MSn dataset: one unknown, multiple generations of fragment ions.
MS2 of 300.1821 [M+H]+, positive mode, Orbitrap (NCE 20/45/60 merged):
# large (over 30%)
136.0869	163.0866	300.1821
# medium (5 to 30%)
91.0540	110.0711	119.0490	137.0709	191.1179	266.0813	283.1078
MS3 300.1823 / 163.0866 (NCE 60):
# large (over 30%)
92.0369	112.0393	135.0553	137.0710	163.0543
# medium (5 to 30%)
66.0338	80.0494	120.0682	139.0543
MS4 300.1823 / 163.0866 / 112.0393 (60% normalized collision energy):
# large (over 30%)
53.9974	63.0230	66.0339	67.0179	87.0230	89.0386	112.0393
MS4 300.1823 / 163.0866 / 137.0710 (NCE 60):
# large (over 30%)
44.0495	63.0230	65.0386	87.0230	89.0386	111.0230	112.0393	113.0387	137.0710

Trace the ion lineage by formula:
C16H22N5O+, minus C7H11N3 gives C9H11N2O+, minus C2H2 gives C7H9N2O+
Question: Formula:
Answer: C16H21N5O
Question: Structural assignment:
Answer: CCOc1cccnc1N1CCN(c2cc(C)ncn2)CC1
